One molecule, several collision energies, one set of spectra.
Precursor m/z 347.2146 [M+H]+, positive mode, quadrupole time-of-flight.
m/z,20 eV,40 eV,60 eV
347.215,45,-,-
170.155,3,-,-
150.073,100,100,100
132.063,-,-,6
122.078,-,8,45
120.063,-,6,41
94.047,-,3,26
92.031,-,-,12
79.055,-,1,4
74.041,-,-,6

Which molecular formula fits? C17H28F2N2O3
Write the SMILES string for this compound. C1CN(CC(F)F)C(C(=O)NC2CC(OCC)C23CCCC3)CO1
